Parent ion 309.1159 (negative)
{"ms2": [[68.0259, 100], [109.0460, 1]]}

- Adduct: [M-H]-
- Top-ranked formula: C17H15FN4O
- Can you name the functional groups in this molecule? amide; benzene ring; aryl fluoride
- Molecular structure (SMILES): O=C(Cc1cccc(F)c1)Nc1ccc(Cn2cncn2)cc1
- Compound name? 2-(3-fluorophenyl)-N-{4-[(1H-1,2,4-triazol-1-yl)methyl]phenyl}acetamide
- Instrument: Bruker timsTOF Pro 2
- CE: 40 eV
- Collision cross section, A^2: 179.0
